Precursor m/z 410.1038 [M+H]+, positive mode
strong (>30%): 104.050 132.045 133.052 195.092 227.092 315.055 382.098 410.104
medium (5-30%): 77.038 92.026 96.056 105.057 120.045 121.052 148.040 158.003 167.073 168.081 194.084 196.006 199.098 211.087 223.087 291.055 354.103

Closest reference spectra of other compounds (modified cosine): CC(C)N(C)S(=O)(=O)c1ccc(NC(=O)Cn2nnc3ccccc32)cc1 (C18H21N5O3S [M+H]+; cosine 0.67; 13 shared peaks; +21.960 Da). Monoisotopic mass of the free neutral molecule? 409.0957. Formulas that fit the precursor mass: C18H15N7O3S (+2.0 ppm), C17H16F5NO5 (+4.1 ppm), C11H20N7O6PS (+7.8 ppm), C14H16F4N5O3P (+9.4 ppm); 188 CHNOPSFCl formulas within 10 ppm. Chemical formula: C18H15N7O3S. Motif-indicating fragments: 77.038 = phenyl. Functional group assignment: amide, sulfonamide, benzene ring, pyrimidine. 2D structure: O=C(Cn1nnc2ccccc21)Nc1ccc(S(=O)(=O)Nc2ncccn2)cc1. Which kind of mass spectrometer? Bruker timsTOF Pro 2. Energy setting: 20/40/60 eV combined. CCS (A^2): 191.3.
